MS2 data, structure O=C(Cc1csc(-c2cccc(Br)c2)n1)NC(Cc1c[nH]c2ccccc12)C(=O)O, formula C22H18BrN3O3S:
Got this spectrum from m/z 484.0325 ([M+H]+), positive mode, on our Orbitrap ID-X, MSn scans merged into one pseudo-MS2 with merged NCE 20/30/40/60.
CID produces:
intense (over 30%): 251.9475, 206.0839, 188.0706, 159.0917, 146.0601, 132.0808, 118.0651, 117.0572, 70.9949 | moderate (5 to 30%): 484.0330, 438.0273, 420.0164, 279.9426, 170.0601, 143.0729, 142.0652, 130.0651, 115.0542, 91.0541, 44.9793
